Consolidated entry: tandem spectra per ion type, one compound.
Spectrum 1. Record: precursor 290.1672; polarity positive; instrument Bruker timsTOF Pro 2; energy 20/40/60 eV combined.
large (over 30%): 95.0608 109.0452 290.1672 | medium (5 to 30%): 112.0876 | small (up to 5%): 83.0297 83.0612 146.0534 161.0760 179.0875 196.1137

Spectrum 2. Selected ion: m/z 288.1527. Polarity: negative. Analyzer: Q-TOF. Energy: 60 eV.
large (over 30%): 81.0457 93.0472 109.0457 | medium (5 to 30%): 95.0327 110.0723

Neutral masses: 289.1599 from 290.1672 as [M+H]+, 289.1600 from 288.1527 as [M-H]-.
Neutral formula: C16H20FN3O. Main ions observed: from the [M-H]- precursor, 110.0723 C5H8N3-, 109.0457 C7H6F-, 81.0457 C4H5N2-. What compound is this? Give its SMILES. Cc1c[nH]c(CNC(=O)CC(C)Cc2cccc(F)c2)n1.
